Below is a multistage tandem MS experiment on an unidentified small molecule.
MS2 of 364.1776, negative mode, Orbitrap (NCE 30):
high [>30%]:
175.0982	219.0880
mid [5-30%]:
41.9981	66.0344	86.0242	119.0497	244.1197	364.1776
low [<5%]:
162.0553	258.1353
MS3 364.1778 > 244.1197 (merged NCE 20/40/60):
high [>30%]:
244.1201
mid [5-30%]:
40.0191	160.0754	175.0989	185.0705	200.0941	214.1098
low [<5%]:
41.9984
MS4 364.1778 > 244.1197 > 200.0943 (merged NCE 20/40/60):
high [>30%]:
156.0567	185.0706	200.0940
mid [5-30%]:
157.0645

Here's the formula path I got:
C20H22N5O2- -(C8H8O)-> C12H14N5O- -(C2H4O)-> C10H10N5-
Name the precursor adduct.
[M-H]-
Top-ranked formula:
C20H23N5O2
Connectivity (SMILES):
c1ccc(C2CN(C(=O)c3cc(-c4c(C)nn(C)c4C)n[nH]3)CCO2)cc1
